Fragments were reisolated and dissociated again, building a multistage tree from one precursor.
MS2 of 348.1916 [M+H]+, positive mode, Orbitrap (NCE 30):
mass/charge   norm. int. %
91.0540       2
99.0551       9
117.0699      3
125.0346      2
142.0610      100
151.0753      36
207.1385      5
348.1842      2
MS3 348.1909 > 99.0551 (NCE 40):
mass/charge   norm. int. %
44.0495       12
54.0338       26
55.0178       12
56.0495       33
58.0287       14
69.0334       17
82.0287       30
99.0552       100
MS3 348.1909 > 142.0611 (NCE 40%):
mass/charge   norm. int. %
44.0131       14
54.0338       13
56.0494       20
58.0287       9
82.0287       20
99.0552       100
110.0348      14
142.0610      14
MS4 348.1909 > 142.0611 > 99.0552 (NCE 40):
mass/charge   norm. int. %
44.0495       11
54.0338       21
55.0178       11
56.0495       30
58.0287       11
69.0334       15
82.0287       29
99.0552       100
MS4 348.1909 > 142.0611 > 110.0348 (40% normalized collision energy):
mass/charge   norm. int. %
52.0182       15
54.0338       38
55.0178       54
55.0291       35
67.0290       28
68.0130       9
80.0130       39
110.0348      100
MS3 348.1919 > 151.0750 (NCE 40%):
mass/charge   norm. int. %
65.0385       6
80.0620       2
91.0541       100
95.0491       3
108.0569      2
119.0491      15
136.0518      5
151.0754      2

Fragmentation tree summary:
C18H26N3O4+ -(C14H19NO3)-> C4H7N2O+
C18H26N3O4+ -(C13H18O2)-> C5H8N3O2+ -(CHNO)-> C4H7N2O+
C18H26N3O4+ -(C13H18O2)-> C5H8N3O2+ -(CH4O)-> C4H4N3O+
C18H26N3O4+ -(C9H15N3O2)-> C9H11O2+
Q: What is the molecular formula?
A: C18H25N3O4
Q: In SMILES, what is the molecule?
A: CCCCOc1ccc(C(C)NC(=O)c2cc(=O)[nH]n2C)cc1OC
